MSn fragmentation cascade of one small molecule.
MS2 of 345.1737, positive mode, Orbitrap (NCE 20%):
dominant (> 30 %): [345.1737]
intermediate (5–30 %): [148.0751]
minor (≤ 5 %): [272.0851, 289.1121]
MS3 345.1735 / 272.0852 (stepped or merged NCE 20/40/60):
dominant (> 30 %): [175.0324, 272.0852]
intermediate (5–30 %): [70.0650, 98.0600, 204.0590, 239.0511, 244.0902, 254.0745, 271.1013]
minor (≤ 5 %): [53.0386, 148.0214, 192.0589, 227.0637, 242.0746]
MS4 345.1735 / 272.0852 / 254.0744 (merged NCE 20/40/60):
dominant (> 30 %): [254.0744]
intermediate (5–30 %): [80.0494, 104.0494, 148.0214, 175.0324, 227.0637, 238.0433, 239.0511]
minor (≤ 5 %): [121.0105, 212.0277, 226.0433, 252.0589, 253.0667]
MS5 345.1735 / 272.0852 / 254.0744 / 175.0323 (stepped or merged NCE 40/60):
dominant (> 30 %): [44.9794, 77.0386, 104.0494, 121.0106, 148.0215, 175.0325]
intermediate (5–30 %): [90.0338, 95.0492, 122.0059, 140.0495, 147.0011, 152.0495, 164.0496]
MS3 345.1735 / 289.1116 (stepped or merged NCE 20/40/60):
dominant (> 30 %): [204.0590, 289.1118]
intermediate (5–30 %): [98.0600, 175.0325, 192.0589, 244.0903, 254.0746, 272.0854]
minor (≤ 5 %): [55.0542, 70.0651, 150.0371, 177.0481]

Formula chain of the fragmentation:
C18H25N4OS+, minus C4H11N gives C14H14N3OS+, minus H2O gives C14H12N3S+, minus C5H5N gives C9H7N2S+
C18H25N4OS+, minus C4H8 gives C14H17N4OS+
Adduct: [M+H]+
Formula: C18H24N4OS
Smiles: c1nc(N2CCC(C(=O)NC(C)(C)C)C2)c2c3c(sc2n1)CCC3
